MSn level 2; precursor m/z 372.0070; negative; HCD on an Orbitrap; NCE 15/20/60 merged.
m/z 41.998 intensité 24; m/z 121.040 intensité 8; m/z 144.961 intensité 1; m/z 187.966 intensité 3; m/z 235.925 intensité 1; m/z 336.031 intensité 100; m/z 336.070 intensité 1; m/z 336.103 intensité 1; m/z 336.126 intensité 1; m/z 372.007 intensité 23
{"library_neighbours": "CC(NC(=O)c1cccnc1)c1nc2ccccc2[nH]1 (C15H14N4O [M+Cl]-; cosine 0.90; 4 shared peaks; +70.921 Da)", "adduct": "[M+Cl]-", "candidate_formulas": "C12H9FN5O4P (-0.1 ppm), C8H14F3N3O4S2 (-0.5 ppm), C9H7F4N7OS (+2.1 ppm), C15H13Cl2N3O2 (-2.6 ppm), C10H9F6NO5 (-2.6 ppm); 53 CHNOPSFCl formulas within 5 ppm", "formula": "C15H13Cl2N3O2", "neutral_losses": "ClH (hydrogen chloride) to 336.031", "smiles": "O=C(NCCNC(=O)c1ccc(Cl)c(Cl)c1)c1ccncc1"}
